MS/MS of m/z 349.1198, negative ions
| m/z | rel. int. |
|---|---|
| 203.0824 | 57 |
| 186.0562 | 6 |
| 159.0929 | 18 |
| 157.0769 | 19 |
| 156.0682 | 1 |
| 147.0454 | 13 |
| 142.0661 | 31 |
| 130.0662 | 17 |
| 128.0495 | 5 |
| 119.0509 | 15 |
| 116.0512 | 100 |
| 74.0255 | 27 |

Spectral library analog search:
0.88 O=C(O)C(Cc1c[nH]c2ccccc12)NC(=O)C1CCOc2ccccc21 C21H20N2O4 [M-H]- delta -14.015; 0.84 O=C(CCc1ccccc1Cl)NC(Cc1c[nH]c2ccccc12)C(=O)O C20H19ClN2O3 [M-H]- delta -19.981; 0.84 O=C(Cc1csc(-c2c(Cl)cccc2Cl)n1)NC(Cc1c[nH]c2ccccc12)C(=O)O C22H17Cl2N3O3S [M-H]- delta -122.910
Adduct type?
[M-H]-
Identify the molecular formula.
C20H18N2O4
Fragment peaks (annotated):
203.0824 C11H11N2O2-; 159.0929 C10H11N2-; 157.0769 C10H9N2-; 142.0661 C10H8N-; 130.0662 C9H8N-; 119.0509 C8H7O-; 116.0512 C8H6N-; 74.0255 C2H4NO2-
Structure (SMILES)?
O=C(O)C(Cc1c[nH]c2ccccc12)NC(=O)C1COc2ccccc21
Instrument:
Bruker timsTOF Pro 2
Energy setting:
40 eV
CCS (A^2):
179.5
